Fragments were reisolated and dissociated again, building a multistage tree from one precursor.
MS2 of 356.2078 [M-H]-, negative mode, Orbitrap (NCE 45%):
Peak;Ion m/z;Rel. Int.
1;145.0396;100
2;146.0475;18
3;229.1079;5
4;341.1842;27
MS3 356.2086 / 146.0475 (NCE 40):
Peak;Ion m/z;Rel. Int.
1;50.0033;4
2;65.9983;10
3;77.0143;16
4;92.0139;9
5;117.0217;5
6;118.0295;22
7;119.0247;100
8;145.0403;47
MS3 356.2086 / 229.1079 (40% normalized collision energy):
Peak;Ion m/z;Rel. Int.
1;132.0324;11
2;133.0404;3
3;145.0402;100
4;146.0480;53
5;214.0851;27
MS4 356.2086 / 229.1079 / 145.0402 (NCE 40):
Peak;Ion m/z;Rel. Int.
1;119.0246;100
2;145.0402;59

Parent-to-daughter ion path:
C19H26N5O2-, minus C7H13NO gives C12H13N4O-, minus C4H8N2 gives C8H5N2O-
Question: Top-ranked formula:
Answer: C19H27N5O2
Question: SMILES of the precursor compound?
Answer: COc1ccc2nc(CN3CCN(CC(=O)N4CCCC4)CC3)[nH]c2c1
